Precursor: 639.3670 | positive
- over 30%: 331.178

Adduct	[2M+Na]+
Formula	C20H24N2O
Instrument	Bruker timsTOF Pro 2
Collision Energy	20 eV
Ccs	282.3
